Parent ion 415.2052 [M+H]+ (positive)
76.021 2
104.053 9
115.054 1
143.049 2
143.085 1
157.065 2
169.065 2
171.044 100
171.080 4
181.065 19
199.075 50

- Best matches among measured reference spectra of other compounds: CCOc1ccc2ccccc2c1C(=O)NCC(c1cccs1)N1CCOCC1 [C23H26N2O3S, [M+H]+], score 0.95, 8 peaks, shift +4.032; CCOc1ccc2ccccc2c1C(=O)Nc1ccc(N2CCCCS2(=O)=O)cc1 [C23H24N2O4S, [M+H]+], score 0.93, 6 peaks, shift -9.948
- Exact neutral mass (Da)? 414.1977
- Formulas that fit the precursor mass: C21H24F2N6O (-0.1 ppm), C23H30N2O3S (+0.5 ppm), C15H26N8O6 (+0.9 ppm); 54 CHNOPSFCl formulas within 5 ppm
- Anyone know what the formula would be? C23H30N2O3S
- Annotate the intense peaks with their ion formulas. 199.075 C13H11O2+; 181.065 C13H9O+; 171.044 C11H7O2+; 104.053 C4H10NS+
- Assigned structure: CCOc1ccc2ccccc2c1C(=O)NCC1(N2CCSCC2)CCOCC1
- Instrument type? Orbitrap ID-X
- CE: 60% (normalized)
